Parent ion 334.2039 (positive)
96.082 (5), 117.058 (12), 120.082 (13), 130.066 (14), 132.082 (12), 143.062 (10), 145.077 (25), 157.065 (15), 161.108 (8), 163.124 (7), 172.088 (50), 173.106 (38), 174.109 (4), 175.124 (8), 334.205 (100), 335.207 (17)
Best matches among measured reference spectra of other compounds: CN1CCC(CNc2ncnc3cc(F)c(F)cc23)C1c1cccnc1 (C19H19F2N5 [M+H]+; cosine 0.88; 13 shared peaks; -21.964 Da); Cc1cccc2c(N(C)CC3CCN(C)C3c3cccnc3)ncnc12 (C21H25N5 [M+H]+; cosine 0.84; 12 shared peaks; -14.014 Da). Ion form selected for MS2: [M+H]+. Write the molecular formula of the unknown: C20H23N5. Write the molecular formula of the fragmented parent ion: C20H24N5+. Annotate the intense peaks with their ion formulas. 173.106 C11H13N2+; 172.088 C10H10N3+; 145.077 C9H9N2+. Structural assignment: C(Nc1ncnc2c(C)cccc12)C1CCN(C)C1c1cccnc1. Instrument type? Bruker timsTOF Pro 2. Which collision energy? 20/40/60 eV combined. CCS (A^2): 178.7.
